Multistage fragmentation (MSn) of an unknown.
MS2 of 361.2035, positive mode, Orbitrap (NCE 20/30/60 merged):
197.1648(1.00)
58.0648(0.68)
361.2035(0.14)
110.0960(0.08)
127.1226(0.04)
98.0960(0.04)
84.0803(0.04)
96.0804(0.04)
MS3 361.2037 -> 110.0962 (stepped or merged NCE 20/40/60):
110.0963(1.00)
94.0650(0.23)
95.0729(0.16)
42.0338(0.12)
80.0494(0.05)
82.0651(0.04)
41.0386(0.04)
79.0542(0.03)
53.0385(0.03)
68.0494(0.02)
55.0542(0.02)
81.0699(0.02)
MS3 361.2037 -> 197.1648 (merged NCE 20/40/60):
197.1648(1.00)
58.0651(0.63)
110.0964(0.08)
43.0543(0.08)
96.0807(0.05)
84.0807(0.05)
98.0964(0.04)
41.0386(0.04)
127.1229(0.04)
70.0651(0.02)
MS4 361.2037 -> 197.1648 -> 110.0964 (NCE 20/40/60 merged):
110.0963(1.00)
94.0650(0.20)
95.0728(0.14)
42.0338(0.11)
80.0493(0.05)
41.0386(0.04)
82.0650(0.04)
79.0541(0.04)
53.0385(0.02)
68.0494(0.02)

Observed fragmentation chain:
C19H26FN4O2+ -(C12H14FN3O2)-> C7H12N+
C19H26FN4O2+ -(C8H5FN2O)-> C11H21N2O+ -(C4H9NO)-> C7H12N+
{"adduct": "[M+H]+", "formula": "C19H25FN4O2", "smiles": "C(c1nc(-c2ccc(F)cc2)no1)N1CCCC(CNC(=O)C(C)C)C1"}
